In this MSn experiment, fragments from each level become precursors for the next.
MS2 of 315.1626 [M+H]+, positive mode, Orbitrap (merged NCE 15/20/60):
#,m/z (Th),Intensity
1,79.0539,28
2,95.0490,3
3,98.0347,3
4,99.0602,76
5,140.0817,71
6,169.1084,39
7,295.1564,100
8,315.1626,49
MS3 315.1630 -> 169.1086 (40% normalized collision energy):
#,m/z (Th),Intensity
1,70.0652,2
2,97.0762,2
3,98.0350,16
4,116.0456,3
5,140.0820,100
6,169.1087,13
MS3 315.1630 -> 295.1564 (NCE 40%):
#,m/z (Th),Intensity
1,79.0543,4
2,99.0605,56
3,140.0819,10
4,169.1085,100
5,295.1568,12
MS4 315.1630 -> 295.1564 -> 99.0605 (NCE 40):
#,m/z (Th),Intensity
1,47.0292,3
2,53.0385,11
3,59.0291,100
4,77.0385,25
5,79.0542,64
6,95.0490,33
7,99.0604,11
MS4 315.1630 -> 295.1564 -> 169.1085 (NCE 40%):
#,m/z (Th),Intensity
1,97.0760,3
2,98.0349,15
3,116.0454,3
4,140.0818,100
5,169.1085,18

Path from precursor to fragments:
C14H21F2N4O2+ -(C7H8F2O)-> C7H13N4O+
C14H21F2N4O2+ -(FH)-> C14H20FN4O2+ -(C8H12N4O2)-> C6H8F+
C14H21F2N4O2+ -(FH)-> C14H20FN4O2+ -(C7H7FO)-> C7H13N4O+
1. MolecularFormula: C14H20F2N4O2
2. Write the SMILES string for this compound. O=C(C1CCC(F)(F)CC1)N1CCCC(c2nc(=O)[nH][nH]2)C1
